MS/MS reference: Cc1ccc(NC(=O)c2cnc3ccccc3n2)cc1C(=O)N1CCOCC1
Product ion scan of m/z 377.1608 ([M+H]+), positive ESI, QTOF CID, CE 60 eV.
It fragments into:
data <- data.frame(mass = c(102.034, 129.045, 132.045, 160.039, 192.069, 207.091, 234.102, 235.087),
  intensity = c(39.0, 100.0, 5.9, 4.6, 4.8, 5.2, 3.4, 44.9))
